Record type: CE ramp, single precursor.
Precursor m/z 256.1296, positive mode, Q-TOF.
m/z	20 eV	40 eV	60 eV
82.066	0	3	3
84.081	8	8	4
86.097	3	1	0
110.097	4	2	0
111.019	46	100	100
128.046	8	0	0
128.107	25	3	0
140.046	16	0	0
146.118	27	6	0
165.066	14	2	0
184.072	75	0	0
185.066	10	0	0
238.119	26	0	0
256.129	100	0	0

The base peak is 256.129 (C11H18N3O4+) when the collision energy is low and 111.019 (C4H3N2O2+) when it is high.
Question: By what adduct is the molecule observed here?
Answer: [M+H]+
Question: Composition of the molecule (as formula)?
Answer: C11H17N3O4
Question: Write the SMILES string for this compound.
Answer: CC1(C)CN(C(=O)c2cc(=O)[nH][nH]2)CC(CO)O1
